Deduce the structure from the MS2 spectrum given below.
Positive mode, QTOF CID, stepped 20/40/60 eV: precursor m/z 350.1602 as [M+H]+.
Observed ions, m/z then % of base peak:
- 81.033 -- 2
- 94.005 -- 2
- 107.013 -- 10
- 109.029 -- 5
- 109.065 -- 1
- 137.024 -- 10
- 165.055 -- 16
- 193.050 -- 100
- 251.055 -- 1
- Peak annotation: 193.050 C10H9O4+; 165.055 C9H9O3+; 137.024 C7H5O3+; 109.029 C6H5O2+; 107.013 C6H3O2+
- Which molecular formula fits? C18H23NO6
- Functional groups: ester; amide; methoxy; benzene ring; piperidine
- Compound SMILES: COc1cc(C(=O)OCC(=O)N2CCC(C)CC2)cc2c1OCCO2
- What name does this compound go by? 2-(4-methylpiperidin-1-yl)-2-oxoethyl 8-methoxy-2,3-dihydro-1,4-benzodioxine-6-carboxylate
